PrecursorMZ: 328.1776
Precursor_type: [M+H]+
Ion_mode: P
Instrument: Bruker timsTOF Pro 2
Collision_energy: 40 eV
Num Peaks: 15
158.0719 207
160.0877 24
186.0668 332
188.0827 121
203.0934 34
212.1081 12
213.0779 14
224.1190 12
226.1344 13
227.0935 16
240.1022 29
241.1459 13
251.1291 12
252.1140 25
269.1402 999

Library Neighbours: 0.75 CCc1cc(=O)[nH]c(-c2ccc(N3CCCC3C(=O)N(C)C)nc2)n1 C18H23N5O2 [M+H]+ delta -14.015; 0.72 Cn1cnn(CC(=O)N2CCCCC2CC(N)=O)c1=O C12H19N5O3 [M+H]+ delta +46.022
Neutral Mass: 327.1695
Formula: C17H21N5O2
Fragments: 269.1402 C15H17N4O+; 203.0934 C10H11N4O+; 188.0827 C10H10N3O+; 186.0668 C10H8N3O+; 158.0719 C9H8N3+
Rdbe: 10
Groups: amide; pyridine; pyrazole
Smiles: CNC(=O)C1(NC(=O)c2cncc(-c3cnn(C)c3)c2)CCCC1
Name: 5-(1-methyl-1H-pyrazol-4-yl)-N-[1-(methylcarbamoyl)cyclopentyl]pyridine-3-carboxamide
